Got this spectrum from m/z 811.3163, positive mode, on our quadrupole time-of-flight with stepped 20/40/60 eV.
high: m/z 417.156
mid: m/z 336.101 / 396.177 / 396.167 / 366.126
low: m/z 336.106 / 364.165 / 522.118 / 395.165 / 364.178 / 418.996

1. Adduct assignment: [2M+Na]+
2. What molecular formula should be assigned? C21H22N4O4
3. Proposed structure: CCCNC(=O)c1ccc(NC(=O)c2cccc(-c3nnc(COC)o3)c2)cc1
4. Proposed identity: 3-[5-(methoxymethyl)-1,3,4-oxadiazol-2-yl]-N-[4-(propylcarbamoyl)phenyl]benzamide
